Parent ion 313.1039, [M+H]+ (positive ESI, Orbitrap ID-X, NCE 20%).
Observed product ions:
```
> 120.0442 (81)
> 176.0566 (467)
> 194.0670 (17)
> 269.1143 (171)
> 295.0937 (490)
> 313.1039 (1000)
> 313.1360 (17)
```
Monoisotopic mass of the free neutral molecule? 312.0971
Which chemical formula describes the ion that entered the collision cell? C14H13N6O3+
Major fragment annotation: 295.0937 C14H11N6O2+; 269.1143 C13H13N6O+; 176.0566 C7H6N5O+
Interpret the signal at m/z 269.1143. C13H13N6O+
Neutral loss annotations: H2O (water) to 295.0937; CO2 (carbon dioxide) to 269.1143
Elemental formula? C14H12N6O3
Total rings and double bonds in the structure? 12
Is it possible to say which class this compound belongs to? Organoheterocyclic compounds / Pteridines and derivatives
What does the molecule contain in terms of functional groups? carboxylic acid, aniline nitrogen, benzene ring, pyrimidine
Best-matching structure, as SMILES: Nc1nc(=O)c2nc(CNc3ccc(C(=O)O)cc3)cnc2[nH]1
So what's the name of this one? 4-[(2-amino-4-hydroxypteridin-6-yl)methylamino]benzoic acid
